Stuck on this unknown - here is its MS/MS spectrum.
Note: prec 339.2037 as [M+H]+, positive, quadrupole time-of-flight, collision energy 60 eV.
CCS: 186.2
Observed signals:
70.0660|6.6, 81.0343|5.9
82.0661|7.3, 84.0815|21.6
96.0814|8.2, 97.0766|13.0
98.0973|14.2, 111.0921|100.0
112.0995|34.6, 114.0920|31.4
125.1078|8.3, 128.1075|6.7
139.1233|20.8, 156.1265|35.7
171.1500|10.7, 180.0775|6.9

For [M+H]+ the neutral molecule weighs 339.2037 - 1.0073 = 338.1964.
Elemental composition C16H26N4O4 (+3.0 ppm, RDBE 6), picked from 27 formulas within 10 ppm.
Peak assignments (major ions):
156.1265 C8H16N2O+, loss of C8H11N2O3
114.0920 C6H12NO+, loss of C10H15N3O3
112.0995 C6H12N2+, loss of C10H15N2O4
111.0921 C6H11N2+, loss of C10H16N2O4
84.0815 C5H10N+, loss of C11H17N3O4
Explained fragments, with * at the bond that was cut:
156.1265 *N1CCN(CC(C)O)CC1C
Hence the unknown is c1ccoc1CNC(=O)NC(=O)CN1CCN(CC(C)O)CC1C, corresponding to C16H26N4O4.
